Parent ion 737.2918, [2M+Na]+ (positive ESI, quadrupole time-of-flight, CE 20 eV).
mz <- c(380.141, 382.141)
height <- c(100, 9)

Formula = C19H23N3O2S
